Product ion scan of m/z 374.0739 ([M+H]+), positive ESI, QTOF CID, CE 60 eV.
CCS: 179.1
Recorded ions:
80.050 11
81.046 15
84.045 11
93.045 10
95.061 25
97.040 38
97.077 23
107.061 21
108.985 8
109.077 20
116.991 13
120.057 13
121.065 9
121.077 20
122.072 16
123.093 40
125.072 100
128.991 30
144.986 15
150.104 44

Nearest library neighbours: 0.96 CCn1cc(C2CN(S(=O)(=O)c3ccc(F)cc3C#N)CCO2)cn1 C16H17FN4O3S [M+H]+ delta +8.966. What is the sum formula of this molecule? C15H17ClFN3O3S. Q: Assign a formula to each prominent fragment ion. 122.072 C6H8N3+, 107.061 C6H7N2+, 97.077 C5H9N2+, 93.045 C5H5N2+, 84.045 C4H6NO+. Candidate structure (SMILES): CCn1cc(C2CN(S(=O)(=O)c3c(F)cccc3Cl)CCO2)cn1.
